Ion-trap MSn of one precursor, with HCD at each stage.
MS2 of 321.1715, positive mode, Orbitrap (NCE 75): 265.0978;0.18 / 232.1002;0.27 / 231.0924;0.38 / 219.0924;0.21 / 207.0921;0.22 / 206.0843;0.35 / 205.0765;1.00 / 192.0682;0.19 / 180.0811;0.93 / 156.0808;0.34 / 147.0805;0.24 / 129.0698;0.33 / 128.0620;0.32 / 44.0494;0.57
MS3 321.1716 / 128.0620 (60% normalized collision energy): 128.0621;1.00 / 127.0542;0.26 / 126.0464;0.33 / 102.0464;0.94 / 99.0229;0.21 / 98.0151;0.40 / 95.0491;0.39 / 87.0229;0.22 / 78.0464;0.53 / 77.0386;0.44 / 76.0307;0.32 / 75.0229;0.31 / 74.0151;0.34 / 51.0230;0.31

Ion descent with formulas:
C19H21N4O+, minus C9H13N4O gives C10H8+
Which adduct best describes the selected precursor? [M+H]+. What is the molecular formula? C19H20N4O. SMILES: NC(=O)c1cccc2cn(-c3ccc(C4CCCNC4)cc3)nc12. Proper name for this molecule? Niraparib.
